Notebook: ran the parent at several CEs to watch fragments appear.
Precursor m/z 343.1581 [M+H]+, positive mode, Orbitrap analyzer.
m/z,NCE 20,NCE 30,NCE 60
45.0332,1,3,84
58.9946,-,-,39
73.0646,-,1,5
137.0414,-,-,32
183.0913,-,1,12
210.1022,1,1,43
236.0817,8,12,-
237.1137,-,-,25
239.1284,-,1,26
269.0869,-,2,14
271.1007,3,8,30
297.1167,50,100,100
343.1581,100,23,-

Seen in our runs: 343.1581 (C18H23N4OS+) tops the low-energy scan, 297.1167 (C16H17N4S+) tops the high-energy scan.
{"fragments": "297.1167 C16H17N4S+; 271.1007 C14H15N4S+; 239.1284 C14H15N4+; 237.1137 C14H13N4+; 58.9946 C2H3S+; 45.0332 C2H5O+", "formula": "C18H22N4OS", "smiles": "CCOCCSc1nnc(C)c2cnn(-c3ccc(C)c(C)c3)c12"}
